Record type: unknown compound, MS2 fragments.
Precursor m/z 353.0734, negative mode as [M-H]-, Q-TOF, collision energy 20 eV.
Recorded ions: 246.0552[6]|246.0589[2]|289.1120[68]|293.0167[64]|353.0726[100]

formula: C16H19ClN2O3S
groups: sulfonamide, benzene ring, pyridine, aryl chloride
smiles: CCCOc1cc(C)c(Cl)cc1S(=O)(=O)Nc1ncccc1C
